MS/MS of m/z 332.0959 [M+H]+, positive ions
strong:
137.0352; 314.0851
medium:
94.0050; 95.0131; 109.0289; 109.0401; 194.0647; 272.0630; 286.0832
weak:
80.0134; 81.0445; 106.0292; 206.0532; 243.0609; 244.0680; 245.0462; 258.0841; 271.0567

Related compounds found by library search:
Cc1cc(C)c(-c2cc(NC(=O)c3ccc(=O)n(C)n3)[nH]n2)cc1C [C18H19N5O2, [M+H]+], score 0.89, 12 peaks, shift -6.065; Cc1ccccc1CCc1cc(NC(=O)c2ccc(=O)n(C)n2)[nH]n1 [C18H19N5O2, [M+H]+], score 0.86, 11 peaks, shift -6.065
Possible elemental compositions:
C15H11F2N5O2 (+1.6 ppm), C12H12F3N5O3 (-1.8 ppm), C10H12ClF2N9 (+4.2 ppm), C16H20Cl2FNO (-6.0 ppm), C14H21NO4S2 (-7.8 ppm); 68 CHNOPSFCl formulas within 10 ppm
What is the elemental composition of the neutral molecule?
C15H11F2N5O2
Write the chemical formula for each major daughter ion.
314.0851 C15H10F2N5O+; 137.0352 C6H5N2O2+; 109.0401 C5H5N2O+; 80.0134 C4H2NO+
Losses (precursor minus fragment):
H2O (water) to 314.0851
Canonical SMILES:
N(C(=O)c1ccc(=O)n(C)n1)c1cc(-c2c(F)cccc2F)[nH]n1
Which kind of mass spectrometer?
Bruker timsTOF Pro 2
Which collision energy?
40 eV
CCS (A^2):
174.2
